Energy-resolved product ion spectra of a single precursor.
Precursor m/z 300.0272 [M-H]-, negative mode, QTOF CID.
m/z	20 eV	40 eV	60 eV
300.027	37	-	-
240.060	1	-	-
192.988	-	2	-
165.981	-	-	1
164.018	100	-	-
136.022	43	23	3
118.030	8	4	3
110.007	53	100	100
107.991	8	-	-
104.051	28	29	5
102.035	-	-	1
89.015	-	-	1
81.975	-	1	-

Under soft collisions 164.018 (C8H6NOS-) leads; under hard collisions 110.007 (C5H4NS-) leads.
{"formula": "C14H11N3OS2", "smiles": "N#Cc1ccsc1N1CCC(Sc2ccncc2)C1=O", "name": "2-[2-oxo-3-(pyridin-4-ylsulfanyl)pyrrolidin-1-yl]thiophene-3-carbonitrile"}
